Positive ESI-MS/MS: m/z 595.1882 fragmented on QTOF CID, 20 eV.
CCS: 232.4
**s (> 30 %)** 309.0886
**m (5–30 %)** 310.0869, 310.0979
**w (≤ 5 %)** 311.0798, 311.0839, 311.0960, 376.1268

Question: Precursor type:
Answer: [2M+Na]+
Question: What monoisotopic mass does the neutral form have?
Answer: 286.0987
Question: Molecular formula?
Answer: C12H18N2O4S
